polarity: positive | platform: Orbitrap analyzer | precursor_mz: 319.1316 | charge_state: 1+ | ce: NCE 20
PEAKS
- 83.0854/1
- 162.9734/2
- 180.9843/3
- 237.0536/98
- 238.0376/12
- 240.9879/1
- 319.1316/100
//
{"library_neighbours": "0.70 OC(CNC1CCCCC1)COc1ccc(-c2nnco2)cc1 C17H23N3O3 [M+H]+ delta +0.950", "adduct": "[M+H]+", "formula": "C16H19ClN4O", "fragments": "237.0536 C10H10ClN4O+", "smiles": "Cc1nc(C(=O)NC2CCCCC2)nn1-c1cccc(Cl)c1"}
